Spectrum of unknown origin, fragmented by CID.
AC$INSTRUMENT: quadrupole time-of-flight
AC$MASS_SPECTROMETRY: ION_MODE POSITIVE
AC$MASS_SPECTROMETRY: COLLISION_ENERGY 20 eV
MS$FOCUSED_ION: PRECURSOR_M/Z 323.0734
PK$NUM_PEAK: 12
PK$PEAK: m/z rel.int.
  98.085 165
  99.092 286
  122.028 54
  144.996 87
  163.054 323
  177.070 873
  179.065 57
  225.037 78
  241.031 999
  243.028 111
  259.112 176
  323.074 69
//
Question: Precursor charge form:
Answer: [M+H]+
Question: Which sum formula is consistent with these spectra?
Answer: C11H18N2O5S2
Question: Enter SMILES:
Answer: Cc1ccc(S(=O)(=O)N2CCCN(S(C)(=O)=O)CC2)o1
